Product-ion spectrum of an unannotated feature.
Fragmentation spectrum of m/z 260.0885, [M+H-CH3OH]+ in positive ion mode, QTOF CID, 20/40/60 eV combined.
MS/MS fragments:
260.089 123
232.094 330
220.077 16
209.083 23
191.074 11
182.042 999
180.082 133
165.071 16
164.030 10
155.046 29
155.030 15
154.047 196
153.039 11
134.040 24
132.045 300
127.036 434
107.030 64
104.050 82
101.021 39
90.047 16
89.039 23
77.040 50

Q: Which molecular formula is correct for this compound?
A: C16H15F2NO2
Q: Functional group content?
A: amide; methoxy; benzene ring
Q: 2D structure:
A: COC(C(=O)Nc1cccc(C(F)F)c1)c1ccccc1
